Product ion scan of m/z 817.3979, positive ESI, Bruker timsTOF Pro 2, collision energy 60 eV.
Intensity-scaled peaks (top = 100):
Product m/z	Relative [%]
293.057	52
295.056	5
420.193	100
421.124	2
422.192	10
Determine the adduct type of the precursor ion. [2M+Na]+. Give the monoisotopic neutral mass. 397.2035. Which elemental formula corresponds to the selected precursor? C38H62N6NaO8S2+. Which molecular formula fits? C19H31N3O4S. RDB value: 6. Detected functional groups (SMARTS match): alcohol; sulfonamide; urea; benzene ring; piperidine. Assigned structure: CCC1CCC(C)N(C(=O)NCc2ccccc2S(=O)(=O)N(C)CCO)C1.
